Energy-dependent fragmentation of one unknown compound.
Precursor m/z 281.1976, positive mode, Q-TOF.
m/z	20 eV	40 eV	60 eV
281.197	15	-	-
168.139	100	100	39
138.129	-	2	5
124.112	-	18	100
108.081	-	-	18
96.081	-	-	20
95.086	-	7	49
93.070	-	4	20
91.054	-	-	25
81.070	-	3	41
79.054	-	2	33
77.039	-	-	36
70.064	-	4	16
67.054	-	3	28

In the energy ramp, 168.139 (C10H18NO+) starts as the base peak and 124.112 (C8H14N+) ends as it.
1. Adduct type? [M+H]+
2. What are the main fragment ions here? 168.139 C10H18NO+; 124.112 C8H14N+; 108.081 C7H10N+; 96.081 C6H10N+; 95.086 C7H11+; 93.070 C7H9+; 91.054 C7H7+; 81.070 C6H9+
3. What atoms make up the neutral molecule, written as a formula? C14H24N4O2
4. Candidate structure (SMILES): CC1N(Cc2nc(N(C)C)no2)CCC12CCOCC2
